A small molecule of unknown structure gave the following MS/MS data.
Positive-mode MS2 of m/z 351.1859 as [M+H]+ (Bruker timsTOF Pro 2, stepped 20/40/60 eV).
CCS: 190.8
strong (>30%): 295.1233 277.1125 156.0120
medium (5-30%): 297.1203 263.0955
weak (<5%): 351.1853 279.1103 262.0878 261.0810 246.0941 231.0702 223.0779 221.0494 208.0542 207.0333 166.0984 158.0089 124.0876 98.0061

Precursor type [M+H]+; M(neutral) = 351.1859 - 1.0073 = 350.1786 Da.
Accurate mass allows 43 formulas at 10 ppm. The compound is C17H26N4O2S (+2.8 ppm, 7 rings plus double bonds).
Consistent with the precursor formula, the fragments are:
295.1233 C13H19N4O2S+, loss of butene (C4H8)
277.1125 C13H17N4OS+, loss of C4H10O
263.0955 C12H15N4OS+, loss of C5H12O
261.0810 C12H13N4OS+, loss of C5H14O
221.0494 C9H9N4OS+, loss of C8H18O
156.0120 C6H6NO2S+, loss of C11H21N3
98.0061 C4H4NS+, loss of C13H23N3O2
What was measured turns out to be s1cc(C(=O)Nc2cc(C(C)(C)C)nn2C(C)(C)C)nc1COC, i.e. C17H26N4O2S.
